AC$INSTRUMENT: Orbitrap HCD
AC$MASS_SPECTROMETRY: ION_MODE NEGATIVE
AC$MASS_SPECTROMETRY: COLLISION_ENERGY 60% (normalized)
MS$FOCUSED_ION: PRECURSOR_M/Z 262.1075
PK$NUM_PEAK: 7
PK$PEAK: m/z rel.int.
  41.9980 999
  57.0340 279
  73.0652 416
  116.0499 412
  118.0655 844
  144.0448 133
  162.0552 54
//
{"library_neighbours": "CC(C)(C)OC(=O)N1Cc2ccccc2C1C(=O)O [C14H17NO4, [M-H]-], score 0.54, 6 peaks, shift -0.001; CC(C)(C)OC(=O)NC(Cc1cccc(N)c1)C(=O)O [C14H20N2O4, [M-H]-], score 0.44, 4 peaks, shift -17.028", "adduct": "[M-H]-", "formula": "C14H17NO4", "fragments": "118.0655 C8H8N-; 116.0499 C8H6N-; 73.0652 C4H9O-; 57.0340 C3H5O-; 41.9980 CNO-", "diagnostic_ions": "41.9980 = cyanate", "smiles": "CC(C)(C)OC(=O)N1CCc2cccc(C(=O)O)c21"}
